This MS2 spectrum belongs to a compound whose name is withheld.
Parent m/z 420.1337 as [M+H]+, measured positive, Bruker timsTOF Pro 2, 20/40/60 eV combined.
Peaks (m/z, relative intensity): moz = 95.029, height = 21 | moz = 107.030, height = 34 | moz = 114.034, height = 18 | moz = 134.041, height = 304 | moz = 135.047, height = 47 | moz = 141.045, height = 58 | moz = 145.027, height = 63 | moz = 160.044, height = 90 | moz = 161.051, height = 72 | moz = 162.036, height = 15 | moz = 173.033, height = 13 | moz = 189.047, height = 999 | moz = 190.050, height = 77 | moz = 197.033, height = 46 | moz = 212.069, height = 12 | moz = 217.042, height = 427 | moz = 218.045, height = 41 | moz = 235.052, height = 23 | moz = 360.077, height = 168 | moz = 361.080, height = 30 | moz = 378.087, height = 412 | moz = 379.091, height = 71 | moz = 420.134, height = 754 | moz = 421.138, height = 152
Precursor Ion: C21H18F4N3O2+
Fragments: 378.087 C18H12F4N3O2+; 360.077 C18H10F4N3O+; 217.042 C11H6FN2O2+; 161.051 C9H6FN2+; 141.045 C9H5N2+
Formula: C21H17F4N3O2
Groups: amide; benzene ring; trifluoromethyl; aryl fluoride
Smiles: CC(C)N(C(=O)c1nn(-c2ccc(F)cc2)ccc1=O)c1ccc(C(F)(F)F)cc1
